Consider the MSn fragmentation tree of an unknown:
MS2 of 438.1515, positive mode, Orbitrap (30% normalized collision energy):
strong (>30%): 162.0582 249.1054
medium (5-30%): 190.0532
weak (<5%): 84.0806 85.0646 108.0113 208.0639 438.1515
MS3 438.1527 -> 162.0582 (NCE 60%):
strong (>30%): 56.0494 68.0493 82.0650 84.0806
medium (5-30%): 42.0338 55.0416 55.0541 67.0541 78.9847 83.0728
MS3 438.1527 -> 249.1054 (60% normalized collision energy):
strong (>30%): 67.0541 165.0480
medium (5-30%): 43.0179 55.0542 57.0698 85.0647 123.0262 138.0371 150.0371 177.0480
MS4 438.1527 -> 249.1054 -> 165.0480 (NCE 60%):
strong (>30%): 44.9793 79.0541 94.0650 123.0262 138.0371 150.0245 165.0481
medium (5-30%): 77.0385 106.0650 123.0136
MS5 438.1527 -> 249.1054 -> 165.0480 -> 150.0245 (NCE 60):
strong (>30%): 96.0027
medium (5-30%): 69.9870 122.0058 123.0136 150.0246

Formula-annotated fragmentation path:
C20H28N3O4S2+ -(C14H16N2O2S)-> C6H12NO2S+
C20H28N3O4S2+ -(C7H11NO3S)-> C13H17N2OS+ -(C5H8O)-> C8H9N2S+ -(CH3)-> C7H6N2S+
Q: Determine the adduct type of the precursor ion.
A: [M+H]+
Q: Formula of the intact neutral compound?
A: C20H27N3O4S2
Q: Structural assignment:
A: Cc1cccc2sc(N(CC3CCCO3)C(=O)C3CCN(S(C)(=O)=O)CC3)nc12
